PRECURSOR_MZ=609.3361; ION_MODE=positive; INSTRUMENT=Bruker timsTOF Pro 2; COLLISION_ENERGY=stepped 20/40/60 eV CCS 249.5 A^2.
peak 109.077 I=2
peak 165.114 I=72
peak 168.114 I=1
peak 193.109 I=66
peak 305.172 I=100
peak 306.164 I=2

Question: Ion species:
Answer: [2M+H]+
Question: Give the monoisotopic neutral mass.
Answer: 304.1648
Question: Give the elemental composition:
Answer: C14H20N6O2
Question: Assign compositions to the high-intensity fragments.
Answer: 305.172 C14H21N6O2+; 193.109 C9H13N4O+; 165.114 C8H13N4+
Question: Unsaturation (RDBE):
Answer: 8
Question: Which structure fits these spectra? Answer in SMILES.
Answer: CCCc1noc(CN2CCN(c3cnn(C)c3)C(=O)C2)n1
